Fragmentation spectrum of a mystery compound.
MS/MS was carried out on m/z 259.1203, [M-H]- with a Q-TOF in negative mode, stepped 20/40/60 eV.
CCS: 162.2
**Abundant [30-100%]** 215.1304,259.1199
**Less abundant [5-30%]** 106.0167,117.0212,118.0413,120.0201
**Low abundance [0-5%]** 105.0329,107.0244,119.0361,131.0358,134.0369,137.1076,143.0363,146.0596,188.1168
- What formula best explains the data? C13H16N4O2
- Assigned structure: N#Cc1cncn(CC(=O)N2CCCCCC2)c1=O
- Compound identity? 1-[2-(azepan-1-yl)-2-oxoethyl]-6-oxo-1,6-dihydropyrimidine-5-carbonitrile
